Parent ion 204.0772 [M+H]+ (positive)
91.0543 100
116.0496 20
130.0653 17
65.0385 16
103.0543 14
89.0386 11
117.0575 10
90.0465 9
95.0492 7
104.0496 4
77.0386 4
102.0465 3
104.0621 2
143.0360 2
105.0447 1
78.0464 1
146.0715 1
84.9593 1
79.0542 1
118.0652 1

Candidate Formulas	C10H9N3O2 (+2.2 ppm), C5H12F3N3S (-2.4 ppm), C7H10FN3O3 (-3.4 ppm)
Formula	C10H9N3O2
Smiles	O=C(O)Cn1cc(-c2ccccc2)nn1
Name	2-(4-phenyl-1H-1,2,3-triazol-1-yl)acetic acid
Instrument	Orbitrap ID-X
Collision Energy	60% (normalized)
